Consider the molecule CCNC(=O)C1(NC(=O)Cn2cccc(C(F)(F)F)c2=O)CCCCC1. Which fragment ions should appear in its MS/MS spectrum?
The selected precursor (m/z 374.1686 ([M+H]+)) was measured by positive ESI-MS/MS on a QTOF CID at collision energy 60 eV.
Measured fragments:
abundant [>30%]:
98.0969,146.0216,148.0373,176.0322
less abundant [5-30%]:
204.0275
low abundance [<5%]:
81.0707,128.0312
